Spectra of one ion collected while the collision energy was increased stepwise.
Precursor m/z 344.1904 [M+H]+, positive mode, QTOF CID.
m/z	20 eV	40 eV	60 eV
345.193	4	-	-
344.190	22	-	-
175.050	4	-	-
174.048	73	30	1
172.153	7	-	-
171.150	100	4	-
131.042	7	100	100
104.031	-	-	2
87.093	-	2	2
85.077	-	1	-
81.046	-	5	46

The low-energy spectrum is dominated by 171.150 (C9H19N2O+), the high-energy spectrum by 131.042 (C5H5F2N2+).
Q: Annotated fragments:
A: 174.048 C6H6F2N3O+, 171.150 C9H19N2O+, 131.042 C5H5F2N2+
Q: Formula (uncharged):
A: C15H23F2N5O2
Q: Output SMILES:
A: CC(C)(C)C(=O)N1CCN(C(=O)NCc2nccn2C(F)F)CC1
